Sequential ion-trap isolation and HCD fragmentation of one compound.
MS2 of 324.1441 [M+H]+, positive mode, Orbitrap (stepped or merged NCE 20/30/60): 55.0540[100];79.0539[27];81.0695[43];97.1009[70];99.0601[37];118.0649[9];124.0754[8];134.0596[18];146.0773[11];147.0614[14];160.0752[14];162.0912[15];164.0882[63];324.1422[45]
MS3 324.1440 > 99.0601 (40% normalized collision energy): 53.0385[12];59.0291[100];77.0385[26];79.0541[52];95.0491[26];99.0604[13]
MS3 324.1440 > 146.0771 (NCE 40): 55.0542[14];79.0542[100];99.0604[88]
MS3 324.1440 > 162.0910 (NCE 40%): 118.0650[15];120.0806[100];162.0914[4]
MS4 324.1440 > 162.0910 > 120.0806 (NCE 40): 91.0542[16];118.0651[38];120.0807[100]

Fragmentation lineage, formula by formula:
C14H24F2NO3S+ -(C8H16FNO3S)-> C6H8F+
C14H24F2NO3S+ -(C7H14O3S)-> C7H10F2N+
Formula	C14H23F2NO3S
Smiles	O=C(NS(=O)(=O)CC1CCCCC1)C1CCCC1C(F)F
